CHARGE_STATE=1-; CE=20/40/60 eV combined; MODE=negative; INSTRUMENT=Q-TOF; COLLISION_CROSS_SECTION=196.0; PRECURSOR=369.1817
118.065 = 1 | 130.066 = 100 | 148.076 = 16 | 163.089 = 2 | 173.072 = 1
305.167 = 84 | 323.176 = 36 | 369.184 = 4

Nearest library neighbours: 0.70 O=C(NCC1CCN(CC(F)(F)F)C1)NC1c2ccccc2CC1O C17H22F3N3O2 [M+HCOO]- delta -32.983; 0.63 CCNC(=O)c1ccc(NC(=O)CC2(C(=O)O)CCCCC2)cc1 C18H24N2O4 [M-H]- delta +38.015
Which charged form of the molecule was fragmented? [M+HCOO]-
Anyone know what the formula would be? C20H24N2O2
Product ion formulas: 323.176 C20H23N2O2-, 305.167 C20H21N2O-, 148.076 C9H10NO-, 130.066 C9H8N-
Proposed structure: Cc1ccc(CCNC(=O)NC2c3ccccc3CC2O)c(C)c1
What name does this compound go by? 1-[2-(2,4-dimethylphenyl)ethyl]-3-[(1S,2R)-2-hydroxy-2,3-dihydro-1H-inden-1-yl]urea
